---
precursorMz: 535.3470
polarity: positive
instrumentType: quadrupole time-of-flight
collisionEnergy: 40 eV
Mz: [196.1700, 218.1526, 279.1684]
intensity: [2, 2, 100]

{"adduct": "[2M+Na]+", "neutral_mass": "256.1787", "formula": "C13H24N2O3", "smiles": "CC1(C)CCCCC1CC(=O)NCCOC(N)=O"}
